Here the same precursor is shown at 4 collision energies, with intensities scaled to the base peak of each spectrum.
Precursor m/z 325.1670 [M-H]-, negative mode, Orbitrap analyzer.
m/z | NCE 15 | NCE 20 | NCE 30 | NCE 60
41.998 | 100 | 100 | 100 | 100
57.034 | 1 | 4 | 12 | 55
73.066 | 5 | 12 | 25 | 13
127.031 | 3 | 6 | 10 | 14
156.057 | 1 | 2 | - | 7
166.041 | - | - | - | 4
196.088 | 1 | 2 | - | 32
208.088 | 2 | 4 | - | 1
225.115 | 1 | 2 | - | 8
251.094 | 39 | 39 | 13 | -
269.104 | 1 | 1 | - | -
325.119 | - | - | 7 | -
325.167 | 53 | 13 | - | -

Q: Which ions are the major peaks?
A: 73.066 C4H9O-, 57.034 C3H5O-, 41.998 CNO-
Q: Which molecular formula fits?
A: C15H23FN4O3
Q: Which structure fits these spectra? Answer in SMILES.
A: Cc1nc(N(C)CC2CN(C(=O)OC(C)(C)C)C2)[nH]c(=O)c1F
